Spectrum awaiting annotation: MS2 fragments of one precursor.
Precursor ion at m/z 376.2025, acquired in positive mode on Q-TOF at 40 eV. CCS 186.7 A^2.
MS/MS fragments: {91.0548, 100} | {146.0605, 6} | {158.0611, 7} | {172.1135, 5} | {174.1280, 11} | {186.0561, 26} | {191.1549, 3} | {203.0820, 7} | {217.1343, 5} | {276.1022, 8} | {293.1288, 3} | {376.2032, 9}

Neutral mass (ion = [M+H]+): 376.2025 - 1.0073 = 375.1952 Da.
Entry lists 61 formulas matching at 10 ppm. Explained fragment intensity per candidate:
C16H25N9S -0.4 ppm, 93%
C23H25N3O2 +1.5 ppm, 100%
C20H26FN3O3 -1.6 ppm, 94%
C18H26ClN7 +3.7 ppm, 100%
C15H30ClN7S -5.2 ppm, 91%
Fragment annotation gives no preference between C23H25N3O2 and C18H26ClN7; C23H25N3O2 is the formula (+1.5 ppm, RDBE 13).
Main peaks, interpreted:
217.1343 C13H17N2O+, loss of C10H9NO
203.0820 C11H11N2O2+, loss of C12H15N
186.0561 C11H8NO2+, loss of C12H18N2
174.1280 C12H16N+, loss of C11H10N2O2
158.0611 C10H8NO+, loss of C13H18N2O
146.0605 C9H8NO+, loss of C14H18N2O
91.0548 C7H7+, loss of C16H19N3O2; benzyl/tropylium
This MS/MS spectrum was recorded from O=C(Cn1ccc(=O)c2ccccc21)NC1CCN(Cc2ccccc2)CC1, which has the formula C23H25N3O2.
